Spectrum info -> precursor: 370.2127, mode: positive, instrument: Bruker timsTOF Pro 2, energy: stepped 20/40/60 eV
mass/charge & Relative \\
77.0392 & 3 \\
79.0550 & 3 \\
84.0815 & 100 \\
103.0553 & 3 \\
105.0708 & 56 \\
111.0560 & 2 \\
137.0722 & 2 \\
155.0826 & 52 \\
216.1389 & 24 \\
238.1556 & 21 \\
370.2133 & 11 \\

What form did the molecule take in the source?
[M+H]+
Neutral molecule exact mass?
369.2052
PRECURSOR_FORMULA:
C21H28N3O3+
Key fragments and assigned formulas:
238.1556 C12H20N3O2+, 216.1389 C14H18NO+, 155.0826 C7H11N2O2+, 105.0708 C8H9+, 103.0553 C8H7+, 84.0815 C5H10N+, 79.0550 C6H7+, 77.0392 C6H5+
Annotate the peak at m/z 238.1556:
C12H20N3O2+
Precursor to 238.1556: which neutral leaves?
C9H8O
Anything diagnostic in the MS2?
84.0815 = tetrahydropyridinium (piperidine type), 77.0392 = phenyl
Which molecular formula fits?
C21H27N3O3
Degrees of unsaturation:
10
Key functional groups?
amide; benzene ring; piperidine
Name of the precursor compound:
(2R)-1-{2-[5-(oxan-4-yl)-1,3,4-oxadiazol-2-yl]piperidin-1-yl}-2-phenylpropan-1-one
In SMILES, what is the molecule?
CC(C(=O)N1CCCCC1c1nnc(C2CCOCC2)o1)c1ccccc1
